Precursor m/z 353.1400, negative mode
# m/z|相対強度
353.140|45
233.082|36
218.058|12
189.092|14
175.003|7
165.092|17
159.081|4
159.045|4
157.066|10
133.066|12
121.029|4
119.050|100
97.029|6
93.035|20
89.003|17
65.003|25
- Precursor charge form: [M-H]-
- From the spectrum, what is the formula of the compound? C21H22O5
- Annotated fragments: 233.082 C13H13O4-; 218.058 C12H10O4-; 189.092 C12H13O2-; 165.092 C10H13O2-; 133.066 C9H9O-; 119.050 C8H7O-; 93.035 C6H5O-; 89.003 C6HO-
- Likely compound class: Flavans
- From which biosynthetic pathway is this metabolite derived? Shikimates and Phenylpropanoids / Flavonoids / Flavanones
- Any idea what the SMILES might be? COc1cc(O)c(CC=C(C)C)c2c1C(=O)CC(c1ccc(O)cc1)O2
- Which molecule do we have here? Isoxanthohumol(Sophora)
- MS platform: Orbitrap ID-X, MSn scans merged into one pseudo-MS2
- CE: NCE 20/30/40/45/60 merged
